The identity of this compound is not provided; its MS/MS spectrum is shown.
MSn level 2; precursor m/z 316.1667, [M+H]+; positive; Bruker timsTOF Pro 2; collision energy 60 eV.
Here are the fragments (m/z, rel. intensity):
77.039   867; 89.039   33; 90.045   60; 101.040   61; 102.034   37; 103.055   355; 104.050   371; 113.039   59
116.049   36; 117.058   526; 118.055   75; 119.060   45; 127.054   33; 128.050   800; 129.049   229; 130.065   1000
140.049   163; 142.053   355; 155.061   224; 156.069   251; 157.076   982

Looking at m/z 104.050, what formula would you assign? C7H6N+. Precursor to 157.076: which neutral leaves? C7H13NO3. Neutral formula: C17H21N3O3. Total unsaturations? 9. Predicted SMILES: c1ccccc1-n1cc(CN2CCOC(CC(=O)OC)C2)cn1.
